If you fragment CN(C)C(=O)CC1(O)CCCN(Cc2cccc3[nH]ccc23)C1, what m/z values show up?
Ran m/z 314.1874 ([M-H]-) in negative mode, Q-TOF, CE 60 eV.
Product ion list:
{"mz": [98.061, 116.051, 129.059, 130.066],
 "rel_int": [9, 6, 100, 54],
 "annotation": ["C5H8NO-", "C8H6N-", "C9H7N-", "C9H8N-"]}
